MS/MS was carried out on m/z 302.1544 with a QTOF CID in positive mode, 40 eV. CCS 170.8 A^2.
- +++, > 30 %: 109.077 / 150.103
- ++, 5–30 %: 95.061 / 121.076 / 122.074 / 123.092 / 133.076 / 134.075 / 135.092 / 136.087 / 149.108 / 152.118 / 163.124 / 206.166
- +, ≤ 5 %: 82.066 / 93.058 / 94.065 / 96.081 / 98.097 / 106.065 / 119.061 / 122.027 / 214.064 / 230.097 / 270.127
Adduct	[M+H]+
Candidate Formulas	C13H23N3O3S (+3.7 ppm), C12H25ClFNO4 (+5.0 ppm), C14H16FN7 (+6.6 ppm), C14H24NO4P (+9.4 ppm); 29 CHNOPSFCl formulas within 10 ppm
Formula	C13H23N3O3S
Smiles	COC(C)(C)CS(=O)(=O)N1CCCc2c(cnn2C)C1
